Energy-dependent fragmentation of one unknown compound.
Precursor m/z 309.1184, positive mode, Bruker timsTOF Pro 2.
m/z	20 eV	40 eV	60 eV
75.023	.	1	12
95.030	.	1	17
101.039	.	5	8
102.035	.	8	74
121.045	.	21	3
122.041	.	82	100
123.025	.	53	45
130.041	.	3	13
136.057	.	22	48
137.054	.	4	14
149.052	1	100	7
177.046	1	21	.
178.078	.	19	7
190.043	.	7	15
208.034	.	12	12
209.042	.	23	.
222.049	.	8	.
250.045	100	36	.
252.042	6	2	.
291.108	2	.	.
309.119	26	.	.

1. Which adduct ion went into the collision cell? [M+H]+
2. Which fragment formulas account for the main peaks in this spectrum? 250.045 C11H9FN3OS+, 208.034 C9H7FN3S+, 190.043 C9H8N3S+, 178.078 C9H9FN3+, 95.030 C6H4F+, 75.023 C6H3+
3. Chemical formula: C14H17FN4OS
4. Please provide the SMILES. CCCNC(=O)CSc1nnc(-c2ccccc2F)n1C
